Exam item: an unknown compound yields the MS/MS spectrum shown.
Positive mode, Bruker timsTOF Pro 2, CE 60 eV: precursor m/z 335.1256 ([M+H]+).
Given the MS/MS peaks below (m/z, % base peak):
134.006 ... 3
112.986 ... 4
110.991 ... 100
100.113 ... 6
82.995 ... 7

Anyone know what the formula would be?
C17H22N2OS2
functional_groups:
amide; tertiary amine; piperidine; thiophene
SMILES:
CC1CCN(C(CNC(=O)c2cccs2)c2cccs2)CC1
